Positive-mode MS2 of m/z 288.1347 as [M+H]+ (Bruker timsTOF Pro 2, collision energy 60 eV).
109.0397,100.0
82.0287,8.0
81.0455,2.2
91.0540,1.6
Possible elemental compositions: C8H17N9OS (-0.9 ppm), C15H17N3O3 (+1.5 ppm), C10H20F3N3OS (-1.7 ppm), C8H22FN5OS2 (+8.5 ppm); 28 CHNOPSFCl formulas within 10 ppm. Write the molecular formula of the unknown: C15H17N3O3. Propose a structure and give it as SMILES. Cn1cc(C(=O)Nc2ccc(C(C)(C)C(=O)O)cc2)cn1.
